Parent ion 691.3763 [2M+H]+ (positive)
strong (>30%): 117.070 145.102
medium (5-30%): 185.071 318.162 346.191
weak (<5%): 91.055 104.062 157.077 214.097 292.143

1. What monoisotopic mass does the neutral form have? 345.1841
2. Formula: C22H23N3O
3. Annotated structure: O=C(Cc1ccc(-n2cccn2)cc1)NCc1ccc(C2CCC2)cc1
4. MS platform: Bruker timsTOF Pro 2
5. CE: 60 eV
6. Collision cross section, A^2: 262.3
